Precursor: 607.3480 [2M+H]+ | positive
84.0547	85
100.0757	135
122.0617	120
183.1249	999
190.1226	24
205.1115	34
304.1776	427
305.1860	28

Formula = C15H21N5O2
Fragments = 304.1776 C15H22N5O2+; 183.1249 C8H15N4O+; 122.0617 C7H8NO+; 100.0757 C5H10NO+; 84.0547 C3H6N3+
Smiles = COC1CC(c2nncn2C)N(C(=O)c2[nH]c(C)cc2C)C1
Instrument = Bruker timsTOF Pro 2
Collision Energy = 40 eV
Ccs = 233.2
